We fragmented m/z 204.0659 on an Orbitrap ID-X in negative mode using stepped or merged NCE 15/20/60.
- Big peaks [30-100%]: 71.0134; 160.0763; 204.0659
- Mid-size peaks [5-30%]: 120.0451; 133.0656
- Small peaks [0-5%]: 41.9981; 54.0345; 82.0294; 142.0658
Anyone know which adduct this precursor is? [M-H]-. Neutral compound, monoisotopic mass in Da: 205.0739. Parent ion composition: C11H10NO3-. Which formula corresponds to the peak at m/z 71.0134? C3H3O2-. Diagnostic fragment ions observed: 41.9981 = cyanate. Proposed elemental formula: C11H11NO3. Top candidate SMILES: O=C(c1ccccc1)N1CCC1C(=O)O.
